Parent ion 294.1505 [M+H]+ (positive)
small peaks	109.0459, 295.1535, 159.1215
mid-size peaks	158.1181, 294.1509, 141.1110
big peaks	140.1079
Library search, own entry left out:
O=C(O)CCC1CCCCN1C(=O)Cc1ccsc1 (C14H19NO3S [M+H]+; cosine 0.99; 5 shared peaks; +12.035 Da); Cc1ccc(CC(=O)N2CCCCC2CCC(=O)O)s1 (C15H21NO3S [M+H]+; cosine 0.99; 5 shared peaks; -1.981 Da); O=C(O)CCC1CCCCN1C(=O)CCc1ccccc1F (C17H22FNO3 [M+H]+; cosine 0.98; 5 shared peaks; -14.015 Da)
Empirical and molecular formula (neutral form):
C16H20FNO3
Precursor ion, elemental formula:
C16H21FNO3+
For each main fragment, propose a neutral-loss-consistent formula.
158.1181 C8H16NO2+, 140.1079 C8H14NO+, 109.0459 C7H6F+
Which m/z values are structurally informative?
109.0459 = fluorobenzyl
Q: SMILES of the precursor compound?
O=C(O)CCC1CCCCN1C(=O)Cc1ccc(F)cc1
Can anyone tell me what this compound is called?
3-{1-[2-(4-fluorophenyl)acetyl]piperidin-2-yl}propanoic acid
Instrument:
Bruker timsTOF Pro 2
CE:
20 eV
CCS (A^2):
166.1
